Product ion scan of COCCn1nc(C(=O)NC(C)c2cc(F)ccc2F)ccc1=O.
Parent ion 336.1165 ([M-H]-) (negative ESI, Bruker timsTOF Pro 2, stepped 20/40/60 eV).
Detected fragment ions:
strong (>30%): 153.067 336.118
medium (5-30%): 93.015 113.020
weak (<5%): 121.042 162.037 273.111
Collision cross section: 181.4
